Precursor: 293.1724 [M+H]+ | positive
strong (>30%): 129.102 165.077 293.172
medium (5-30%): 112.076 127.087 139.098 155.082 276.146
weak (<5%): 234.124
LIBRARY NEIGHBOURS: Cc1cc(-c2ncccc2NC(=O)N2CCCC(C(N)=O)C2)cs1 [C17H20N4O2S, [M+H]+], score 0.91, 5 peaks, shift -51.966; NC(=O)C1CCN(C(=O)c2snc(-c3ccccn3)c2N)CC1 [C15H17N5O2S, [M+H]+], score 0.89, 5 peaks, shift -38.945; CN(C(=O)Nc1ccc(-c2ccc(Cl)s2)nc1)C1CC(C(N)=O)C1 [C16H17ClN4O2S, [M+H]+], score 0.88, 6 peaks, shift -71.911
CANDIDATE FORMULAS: C13H20N6O2 (+1.2 ppm), C10H21FN6O3 (-2.7 ppm), C8H21ClN10 (+4.1 ppm); 18 CHNOPSFCl formulas within 10 ppm
FORMULA: C13H20N6O2
FRAGMENTS: 276.146 C13H18N5O2+, 165.077 C7H9N4O+, 155.082 C7H11N2O2+, 139.098 C6H11N4+, 129.102 C6H13N2O+
GROUPS: amide, urea, piperidine, pyrimidine
SMILES: CN(C)c1ncc(NC(=O)N2CCCC(C(N)=O)C2)cn1
NAME: N1-[2-(dimethylamino)pyrimidin-5-yl]piperidine-1,3-dicarboxamide
INSTRUMENT: Bruker timsTOF Pro 2
COLLISION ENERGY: 20 eV
CCS: 170.5
